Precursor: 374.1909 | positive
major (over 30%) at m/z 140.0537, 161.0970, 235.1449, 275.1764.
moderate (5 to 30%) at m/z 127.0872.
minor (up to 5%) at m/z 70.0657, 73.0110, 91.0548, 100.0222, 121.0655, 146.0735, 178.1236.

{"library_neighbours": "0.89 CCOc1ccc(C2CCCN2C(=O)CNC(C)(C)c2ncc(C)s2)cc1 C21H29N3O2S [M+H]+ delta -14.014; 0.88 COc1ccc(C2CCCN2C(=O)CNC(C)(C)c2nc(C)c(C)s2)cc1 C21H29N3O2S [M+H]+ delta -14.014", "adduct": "[M+H]+", "candidate_formulas": "C11H28ClN7O5 (-1.1 ppm), C20H27N3O2S (+3.3 ppm), C15H28ClN7S (+5.6 ppm); 67 CHNOPSFCl formulas within 10 ppm", "formula": "C20H27N3O2S", "fragments": "275.1764 C16H23N2O2+; 235.1449 C13H19N2O2+; 161.0970 C11H13O+; 140.0537 C7H10NS+; 127.0872 C6H11N2O+", "smiles": "COc1ccc(C2CCCN2C(=O)CNC(C)(C)c2ncc(C)s2)cc1", "instrument": "Bruker timsTOF Pro 2", "collision_energy": "20/40/60 eV combined", "ccs": "188.7"}
